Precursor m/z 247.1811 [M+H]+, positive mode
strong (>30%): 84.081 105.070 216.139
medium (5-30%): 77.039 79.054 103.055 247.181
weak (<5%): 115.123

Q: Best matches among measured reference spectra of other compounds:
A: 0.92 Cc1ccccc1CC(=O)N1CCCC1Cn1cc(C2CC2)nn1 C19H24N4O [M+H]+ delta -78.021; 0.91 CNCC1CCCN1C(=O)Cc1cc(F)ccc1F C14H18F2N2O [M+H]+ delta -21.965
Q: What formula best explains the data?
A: C15H22N2O
Q: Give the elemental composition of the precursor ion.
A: C15H23N2O+
Q: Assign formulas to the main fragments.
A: 216.139 C14H18NO+, 105.070 C8H9+, 84.081 C5H10N+, 79.054 C6H7+, 77.039 C6H5+
Q: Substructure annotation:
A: amide, secondary amine, benzene ring, pyrrolidine
Q: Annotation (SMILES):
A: CNCC1CCCN1C(=O)Cc1cccc(C)c1
Q: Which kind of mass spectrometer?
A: Bruker timsTOF Pro 2
Q: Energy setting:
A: stepped 20/40/60 eV
Q: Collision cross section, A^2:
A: 160.0
